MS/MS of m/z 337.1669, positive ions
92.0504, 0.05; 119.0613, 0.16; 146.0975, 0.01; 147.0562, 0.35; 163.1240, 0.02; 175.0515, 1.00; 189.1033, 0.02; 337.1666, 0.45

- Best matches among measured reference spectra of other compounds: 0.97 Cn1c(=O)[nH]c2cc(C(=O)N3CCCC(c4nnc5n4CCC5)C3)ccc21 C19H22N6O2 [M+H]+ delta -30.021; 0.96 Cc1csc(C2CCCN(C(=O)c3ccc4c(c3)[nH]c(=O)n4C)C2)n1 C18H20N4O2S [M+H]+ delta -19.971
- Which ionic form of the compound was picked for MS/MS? [M+H]+
- Give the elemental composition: C19H20N4O2
- Assign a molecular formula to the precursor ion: C19H21N4O2+
- Sum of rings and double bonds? 12
- Identify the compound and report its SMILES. Cc1cccc(C2CCCN2C(=O)c2ccc3c(c2)[nH]c(=O)n3C)n1
- Instrument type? Bruker timsTOF Pro 2
- Which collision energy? 20/40/60 eV combined
- CCS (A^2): 185.1
